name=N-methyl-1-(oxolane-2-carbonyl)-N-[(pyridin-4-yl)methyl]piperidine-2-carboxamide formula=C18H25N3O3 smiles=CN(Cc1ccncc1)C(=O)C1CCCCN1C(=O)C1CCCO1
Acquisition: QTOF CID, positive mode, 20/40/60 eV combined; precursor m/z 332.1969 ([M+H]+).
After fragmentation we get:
m/z,relative abundance,assignment
210.1139,999,C11H16NO3+
182.1187,774,C10H16NO2+
84.0817,609,C5H10N+
107.0612,50,C6H7N2+
71.0501,44,C4H7O+
332.1983,35,C18H26N3O3+
154.1232,33,C9H16NO+
122.0843,23,C7H10N2+
Ion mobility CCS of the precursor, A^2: 181.7
